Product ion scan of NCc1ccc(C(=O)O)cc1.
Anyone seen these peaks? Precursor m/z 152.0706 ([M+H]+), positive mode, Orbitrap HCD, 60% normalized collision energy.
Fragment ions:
51.023 | 5
53.038 | 6
55.018 | 6
65.038 | 5
77.038 | 5 (C6H5+)
79.054 | 19 (C6H7+)
89.038 | 3 (C7H5+)
91.054 | 2 (C7H7+)
95.049 | 73 (C6H7O+)
107.049 | 100 (C7H7O+)
